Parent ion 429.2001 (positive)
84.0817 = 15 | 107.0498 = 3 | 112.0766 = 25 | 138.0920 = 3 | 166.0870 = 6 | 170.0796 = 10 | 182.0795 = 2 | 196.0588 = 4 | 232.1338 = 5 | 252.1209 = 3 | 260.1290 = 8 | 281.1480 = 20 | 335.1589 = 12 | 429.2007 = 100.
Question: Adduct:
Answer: [M+H]+
Question: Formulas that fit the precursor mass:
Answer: C21H27F3N2O4 (+1.2 ppm), C15H26FN10O2P (-7.9 ppm), C26H27F3O2 (-8.2 ppm); 136 CHNOPSFCl formulas within 10 ppm
Question: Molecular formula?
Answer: C21H27F3N2O4
Question: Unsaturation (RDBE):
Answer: 8
Question: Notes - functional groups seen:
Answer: amide; alcohol; benzene ring; piperidine; trifluoromethyl
Question: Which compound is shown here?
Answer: 1-{3-[4-hydroxy-4-(trifluoromethyl)piperidine-1-carbonyl]piperidin-1-yl}-3-phenoxypropan-1-one
Question: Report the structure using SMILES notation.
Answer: O=C(CCOc1ccccc1)N1CCCC(C(=O)N2CCC(O)(C(F)(F)F)CC2)C1
Question: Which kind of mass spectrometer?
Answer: Bruker timsTOF Pro 2
Question: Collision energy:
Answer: stepped 20/40/60 eV
Question: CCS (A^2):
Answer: 189.5
